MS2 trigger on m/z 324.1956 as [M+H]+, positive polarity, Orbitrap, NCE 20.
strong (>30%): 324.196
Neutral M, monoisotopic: 323.1885. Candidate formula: C21H25NO2. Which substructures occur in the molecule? methoxy; tertiary amine; benzene ring; piperidine. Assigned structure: COc1cc2c(cc1OC)C1CC(c3ccccc3)CCN1CC2.
